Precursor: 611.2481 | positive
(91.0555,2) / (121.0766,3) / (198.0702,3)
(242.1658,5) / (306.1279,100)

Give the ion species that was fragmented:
[2M+H]+
Neutral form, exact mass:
305.1198
Best-fit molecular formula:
C15H19N3O2S
How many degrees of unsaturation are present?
8
Structural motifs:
sulfonamide; benzene ring; imidazole
What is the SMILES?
O=S(=O)(Cc1ccccc1)NCC1CCn2ccnc2C1
Instrument:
Bruker timsTOF Pro 2
Energy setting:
stepped 20/40/60 eV
CCS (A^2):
282.2
